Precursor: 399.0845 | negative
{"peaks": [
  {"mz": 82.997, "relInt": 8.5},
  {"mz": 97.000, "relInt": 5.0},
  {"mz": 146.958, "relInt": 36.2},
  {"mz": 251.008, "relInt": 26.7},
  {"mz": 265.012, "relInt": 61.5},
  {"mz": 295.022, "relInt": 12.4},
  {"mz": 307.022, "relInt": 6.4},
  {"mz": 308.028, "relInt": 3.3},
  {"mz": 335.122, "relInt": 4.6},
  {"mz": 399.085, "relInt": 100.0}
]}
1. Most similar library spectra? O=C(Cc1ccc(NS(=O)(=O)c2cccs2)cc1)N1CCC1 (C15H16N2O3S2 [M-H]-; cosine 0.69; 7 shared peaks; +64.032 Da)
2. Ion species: [M-H]-
3. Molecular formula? C20H20N2O3S2
4. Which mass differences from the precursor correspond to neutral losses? C7H8 (toluene) to 307.022
5. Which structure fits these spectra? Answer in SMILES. O=C(Cc1ccc(NS(=O)(=O)c2cccs2)cc1)NCCc1ccccc1
6. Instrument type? Bruker timsTOF Pro 2
7. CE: 40 eV
8. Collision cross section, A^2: 192.4
